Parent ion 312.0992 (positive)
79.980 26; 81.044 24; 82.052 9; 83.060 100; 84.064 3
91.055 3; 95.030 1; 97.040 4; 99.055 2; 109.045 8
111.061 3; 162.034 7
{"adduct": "[M+H]+", "neutral_mass": "311.0915", "formula": "C11H16F3N3O2S", "smiles": "FC(F)(F)C1CCCC(NS(=O)(=O)c2ccnn2C)C1", "instrument": "Bruker timsTOF Pro 2", "collision_energy": "60 eV", "ccs": "167.5"}
